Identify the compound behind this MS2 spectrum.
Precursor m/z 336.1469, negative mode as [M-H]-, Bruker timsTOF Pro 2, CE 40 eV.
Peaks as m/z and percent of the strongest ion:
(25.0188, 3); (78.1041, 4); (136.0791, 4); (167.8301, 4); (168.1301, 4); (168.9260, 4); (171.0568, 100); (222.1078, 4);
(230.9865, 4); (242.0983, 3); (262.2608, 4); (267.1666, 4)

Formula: C18H19N5O2
Smiles: COC1CC(CNC(=O)c2ccc(C#N)cc2)N(c2ccncn2)C1
